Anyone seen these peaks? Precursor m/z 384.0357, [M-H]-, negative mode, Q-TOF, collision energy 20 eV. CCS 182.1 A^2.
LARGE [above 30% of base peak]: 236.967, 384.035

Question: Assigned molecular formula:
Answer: C18H16BrN3O2
Question: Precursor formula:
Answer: C18H15BrN3O2-
Question: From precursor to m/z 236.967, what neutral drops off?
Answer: C9H9NO
Question: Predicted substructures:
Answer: amide; benzene ring; pyrimidine; aryl bromide
Question: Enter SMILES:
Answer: O=C(Cc1nc2ccc(Br)cc2c(=O)[nH]1)NCCc1ccccc1
Question: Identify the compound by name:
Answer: 2-(6-bromo-4-oxo-3,4-dihydroquinazolin-2-yl)-N-(2-phenylethyl)acetamide
